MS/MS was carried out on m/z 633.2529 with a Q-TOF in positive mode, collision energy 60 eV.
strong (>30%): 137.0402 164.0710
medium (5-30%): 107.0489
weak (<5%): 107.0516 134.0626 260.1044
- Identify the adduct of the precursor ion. [2M+H]+
- Determine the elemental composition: C17H17FN2O3
- Putative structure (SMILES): c1cc(CNC(=O)c2ccc(F)c(C)c2)cc(OCC(N)=O)c1
